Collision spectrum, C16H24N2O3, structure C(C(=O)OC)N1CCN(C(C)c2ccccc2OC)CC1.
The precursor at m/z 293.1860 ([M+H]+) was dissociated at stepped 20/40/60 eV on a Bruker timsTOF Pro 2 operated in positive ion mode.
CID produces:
BEGIN PEAKS
[77.039, 94] C6H5+
[79.055, 90] C6H7+
[99.093, 42] C5H11N2+
[103.055, 116] C8H7+
[105.071, 288] C8H9+
[120.058, 43] C8H8O+
[135.082, 999] C9H11O+
[159.114, 204] C7H15N2O2+
[293.187, 40] C16H25N2O3+
END PEAKS
Ion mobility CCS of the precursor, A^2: 167.5
